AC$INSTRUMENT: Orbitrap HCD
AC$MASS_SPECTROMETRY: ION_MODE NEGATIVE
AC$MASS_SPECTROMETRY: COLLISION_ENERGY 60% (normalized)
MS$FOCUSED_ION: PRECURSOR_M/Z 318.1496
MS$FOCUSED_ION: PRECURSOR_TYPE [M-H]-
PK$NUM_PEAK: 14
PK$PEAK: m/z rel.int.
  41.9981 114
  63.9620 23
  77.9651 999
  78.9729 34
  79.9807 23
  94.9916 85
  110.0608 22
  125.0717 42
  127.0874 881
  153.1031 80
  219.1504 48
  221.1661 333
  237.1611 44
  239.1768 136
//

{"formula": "C13H25N3O4S", "groups": "amide; alcohol; sulfonamide; piperidine", "smiles": "NS(=O)(=O)N1CCC(C(=O)NC2CCC(CO)CC2)CC1"}
